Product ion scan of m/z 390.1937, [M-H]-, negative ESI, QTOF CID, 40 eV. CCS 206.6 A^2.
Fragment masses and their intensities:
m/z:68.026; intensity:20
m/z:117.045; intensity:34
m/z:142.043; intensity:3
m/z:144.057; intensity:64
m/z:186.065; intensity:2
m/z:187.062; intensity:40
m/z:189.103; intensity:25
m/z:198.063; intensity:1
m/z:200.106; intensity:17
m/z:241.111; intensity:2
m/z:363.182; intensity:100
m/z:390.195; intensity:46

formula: C22H25N5O2
smiles: C1(NC(=O)c2cccc(-n3cncn3)c2)CCN(Cc2ccccc2)CC1CO
